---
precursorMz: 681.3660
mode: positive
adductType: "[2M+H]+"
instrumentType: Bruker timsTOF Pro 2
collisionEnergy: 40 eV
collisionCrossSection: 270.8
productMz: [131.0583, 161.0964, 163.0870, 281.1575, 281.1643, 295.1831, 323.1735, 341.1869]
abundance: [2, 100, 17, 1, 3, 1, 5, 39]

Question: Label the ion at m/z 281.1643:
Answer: C18H21N2O+
Question: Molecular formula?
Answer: C20H24N2O3
Question: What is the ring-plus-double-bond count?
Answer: 10
Question: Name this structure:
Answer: 4-tert-butyl-N-[2-(2-methoxyacetamido)phenyl]benzamide
Question: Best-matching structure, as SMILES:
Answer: COCC(=O)Nc1ccccc1NC(=O)c1ccc(C(C)(C)C)cc1
